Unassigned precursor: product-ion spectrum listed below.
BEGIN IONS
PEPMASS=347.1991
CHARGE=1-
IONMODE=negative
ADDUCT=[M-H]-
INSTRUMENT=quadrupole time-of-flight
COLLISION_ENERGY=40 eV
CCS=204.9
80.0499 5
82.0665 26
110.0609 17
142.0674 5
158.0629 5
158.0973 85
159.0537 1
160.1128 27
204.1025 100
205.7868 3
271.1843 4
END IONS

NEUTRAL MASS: 348.2049
PRECURSOR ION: C19H27N2O4-
FORMULA: C19H28N2O4
GROUPS: carboxylic acid, methoxy, urea, benzene ring, piperidine
SMILES: CCC(C)(CNC(=O)N1CCC(c2ccccc2C(=O)O)CC1)OC
